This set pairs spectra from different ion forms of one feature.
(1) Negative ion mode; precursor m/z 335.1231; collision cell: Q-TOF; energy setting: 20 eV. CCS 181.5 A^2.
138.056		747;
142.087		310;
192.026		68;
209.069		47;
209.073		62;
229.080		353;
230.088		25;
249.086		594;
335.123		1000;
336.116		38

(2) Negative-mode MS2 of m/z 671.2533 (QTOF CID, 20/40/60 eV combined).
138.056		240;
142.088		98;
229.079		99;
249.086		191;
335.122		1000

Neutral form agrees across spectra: 336.1304 from 335.1231 as [M-H]-; 336.1303 from 671.2533 as [2M-H]-.
- MolecularFormula: C14H19F3N2O4
- Note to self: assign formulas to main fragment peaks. from the [M-H]- precursor, 249.086 C10H12F3N2O2-; 209.073 C10H10FN2O2-; 209.069 C10H11NO4-; 142.087 C7H12NO2-; 138.056 C7H8NO2-
- Putative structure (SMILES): FC(F)(F)CN1CC(C(=O)N(CC(C)C(=O)O)C2CC2)CC1=O
